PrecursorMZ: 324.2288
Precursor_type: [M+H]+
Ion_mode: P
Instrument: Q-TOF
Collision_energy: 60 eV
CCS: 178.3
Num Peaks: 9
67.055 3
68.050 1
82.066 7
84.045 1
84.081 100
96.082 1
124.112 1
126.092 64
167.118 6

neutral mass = 323.2209
precursor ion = C17H30N3O3+
formula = C17H29N3O3
rdbe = 5
groups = amide, methoxy, urea, pyrrolidine
smiles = O=C(C)N(CC1CCCN1C(=O)NCC1(OC)CCC1)C1CC1
name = 2-[(N-cyclopropylacetamido)methyl]-N-[(1-methoxycyclobutyl)methyl]pyrrolidine-1-carboxamide
